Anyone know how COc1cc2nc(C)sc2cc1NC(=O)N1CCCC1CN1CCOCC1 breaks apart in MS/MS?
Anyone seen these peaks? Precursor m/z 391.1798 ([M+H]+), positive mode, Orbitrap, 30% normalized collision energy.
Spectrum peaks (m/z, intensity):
M/Z  abundance [%]  Ion
84.081  73  C5H10N+
149.023  11
171.149  100  C9H19N2O+
197.128  9  C10H17N2O2+
304.111  13  C15H18N3O2S+
